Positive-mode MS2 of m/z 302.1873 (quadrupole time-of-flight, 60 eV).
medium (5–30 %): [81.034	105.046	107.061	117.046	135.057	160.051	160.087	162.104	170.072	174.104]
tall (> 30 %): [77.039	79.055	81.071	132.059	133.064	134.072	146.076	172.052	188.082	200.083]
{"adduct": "[M+H]+", "formula": "C17H23N3O2", "groups": "amide, methoxy, benzene ring, pyrazole", "smiles": "CCn1cc2ccc(NC(=O)C3(CCOC)CCC3)cc2n1"}
